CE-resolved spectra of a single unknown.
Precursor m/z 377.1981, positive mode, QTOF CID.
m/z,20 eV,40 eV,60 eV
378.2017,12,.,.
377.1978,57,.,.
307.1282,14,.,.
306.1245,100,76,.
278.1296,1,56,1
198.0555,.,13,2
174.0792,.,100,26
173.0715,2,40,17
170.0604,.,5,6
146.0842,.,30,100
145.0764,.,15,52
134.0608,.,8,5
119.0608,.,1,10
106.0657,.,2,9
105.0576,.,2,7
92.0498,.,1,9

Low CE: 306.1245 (C18H16N3O2+) most intense. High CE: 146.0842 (C9H10N2+) most intense.
1. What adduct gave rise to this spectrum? [M+H]+
2. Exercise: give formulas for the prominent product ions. 306.1245 C18H16N3O2+; 278.1296 C17H16N3O+; 174.0792 C10H10N2O+; 173.0715 C10H9N2O+; 146.0842 C9H10N2+; 145.0764 C9H9N2+
3. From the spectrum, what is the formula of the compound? C22H24N4O2
4. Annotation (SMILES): Cc1c(NCc2cc(=O)n3cccc(C)c3n2)cccc1C(=O)N1CCCC1
